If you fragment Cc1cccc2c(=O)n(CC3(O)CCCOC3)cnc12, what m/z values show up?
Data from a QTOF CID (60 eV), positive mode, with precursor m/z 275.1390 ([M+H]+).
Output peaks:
mz 77.0394, I 13, assignment C6H5+ / mz 79.0553, I 16, assignment C6H7+ / mz 89.0391, I 13 / mz 91.0550, I 43 / mz 106.0662, I 29 / mz 116.0502, I 40 / mz 118.0653, I 31 / mz 134.0611, I 14 / mz 143.0614, I 9, assignment C9H7N2+ / mz 144.0467, I 37, assignment C9H6NO+ / mz 159.0563, I 6, assignment C9H7N2O+ / mz 161.0721, I 100, assignment C9H9N2O+
